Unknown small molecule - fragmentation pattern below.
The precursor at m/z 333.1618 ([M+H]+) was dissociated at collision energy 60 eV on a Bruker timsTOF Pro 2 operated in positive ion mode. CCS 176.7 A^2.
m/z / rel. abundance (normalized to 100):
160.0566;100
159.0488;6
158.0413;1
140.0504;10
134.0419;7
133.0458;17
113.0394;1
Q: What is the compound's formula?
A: C18H21FN2O3
Q: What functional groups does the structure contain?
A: ester; methoxy; secondary amine; benzene ring; pyridine; aryl fluoride
Q: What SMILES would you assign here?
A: n1cccc2cc(F)cc(CNCC3(C(=O)OC)CCOCC3)c12
Q: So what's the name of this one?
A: methyl 4-({[(6-fluoroquinolin-8-yl)methyl]amino}methyl)oxane-4-carboxylate
